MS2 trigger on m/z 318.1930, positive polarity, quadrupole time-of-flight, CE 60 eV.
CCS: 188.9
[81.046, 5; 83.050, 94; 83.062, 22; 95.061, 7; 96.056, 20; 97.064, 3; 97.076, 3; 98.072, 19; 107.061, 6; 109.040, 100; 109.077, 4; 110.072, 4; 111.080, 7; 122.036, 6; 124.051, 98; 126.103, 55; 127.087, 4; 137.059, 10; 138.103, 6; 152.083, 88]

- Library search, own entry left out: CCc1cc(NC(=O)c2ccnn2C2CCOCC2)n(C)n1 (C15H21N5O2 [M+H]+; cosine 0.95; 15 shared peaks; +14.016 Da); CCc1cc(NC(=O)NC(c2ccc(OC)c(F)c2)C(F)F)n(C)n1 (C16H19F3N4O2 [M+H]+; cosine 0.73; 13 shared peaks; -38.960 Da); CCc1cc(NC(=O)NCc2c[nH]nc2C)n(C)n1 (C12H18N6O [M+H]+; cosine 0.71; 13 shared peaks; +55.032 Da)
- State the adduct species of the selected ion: [M+H]+
- Candidate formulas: C16H23N5O2 (+1.7 ppm), C16H31NOS2 (+3.2 ppm), C14H28N3O3P (-3.5 ppm), C13H27ClF3N3 (+3.7 ppm), C11H24ClN9 (+4.4 ppm); 15 CHNOPSFCl formulas within 10 ppm
- What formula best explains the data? C16H23N5O2
- Main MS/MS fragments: 124.051 C5H6N3O+; 109.040 C5H5N2O+; 83.050 C5H7O+
- Groups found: amide, pyrazole
- Proposed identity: N-(3-ethyl-1-methyl-1H-pyrazol-5-yl)-3-methyl-1-(oxan-4-yl)-1H-pyrazole-5-carboxamide
- Enter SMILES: CCc1cc(NC(=O)c2cc(C)nn2C2CCOCC2)n(C)n1
